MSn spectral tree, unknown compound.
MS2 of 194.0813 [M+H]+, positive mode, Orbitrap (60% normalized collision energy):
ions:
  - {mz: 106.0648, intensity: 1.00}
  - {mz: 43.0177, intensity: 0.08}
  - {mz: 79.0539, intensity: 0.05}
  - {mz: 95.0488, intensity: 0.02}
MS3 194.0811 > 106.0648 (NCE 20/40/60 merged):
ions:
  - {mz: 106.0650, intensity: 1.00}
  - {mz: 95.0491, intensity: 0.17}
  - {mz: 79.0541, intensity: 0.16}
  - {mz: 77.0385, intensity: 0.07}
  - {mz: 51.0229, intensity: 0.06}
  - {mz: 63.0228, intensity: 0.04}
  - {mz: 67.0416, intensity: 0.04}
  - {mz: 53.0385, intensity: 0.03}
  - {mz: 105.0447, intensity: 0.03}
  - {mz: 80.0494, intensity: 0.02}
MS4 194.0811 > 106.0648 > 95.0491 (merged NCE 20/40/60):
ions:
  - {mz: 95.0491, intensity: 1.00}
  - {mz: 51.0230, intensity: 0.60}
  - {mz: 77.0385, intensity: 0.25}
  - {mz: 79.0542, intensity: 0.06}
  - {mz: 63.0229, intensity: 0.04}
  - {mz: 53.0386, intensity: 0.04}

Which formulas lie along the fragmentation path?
C10H12NO3+ -(C3H4O3)-> C7H8N+
Formula	C10H11NO3
Class	Benzenoids / Benzene and substituted derivatives
Name	actarit
Smiles	CC(=O)Nc1ccc(CC(=O)O)cc1
